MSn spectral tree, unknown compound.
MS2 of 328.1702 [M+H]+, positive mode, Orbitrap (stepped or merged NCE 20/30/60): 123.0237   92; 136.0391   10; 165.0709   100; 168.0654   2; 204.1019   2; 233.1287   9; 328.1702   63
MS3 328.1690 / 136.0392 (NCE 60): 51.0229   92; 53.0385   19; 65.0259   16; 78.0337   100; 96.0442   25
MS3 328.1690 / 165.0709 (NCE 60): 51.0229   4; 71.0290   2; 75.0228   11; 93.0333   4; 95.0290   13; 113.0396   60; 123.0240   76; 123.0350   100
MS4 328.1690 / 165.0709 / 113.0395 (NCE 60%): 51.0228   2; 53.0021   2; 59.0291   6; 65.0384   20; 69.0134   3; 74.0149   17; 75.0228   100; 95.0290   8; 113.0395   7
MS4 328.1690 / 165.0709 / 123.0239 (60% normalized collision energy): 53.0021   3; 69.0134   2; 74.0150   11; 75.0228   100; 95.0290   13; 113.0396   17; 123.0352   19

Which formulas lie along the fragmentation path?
C20H23FNO2+, minus C10H13NO gives C10H10FO+, minus C3H6 gives C7H4FO+
formula: C20H22FNO2
smiles: c1(C(=O)CCCN2CCOC(c3ccccc3)C2)ccc(F)cc1
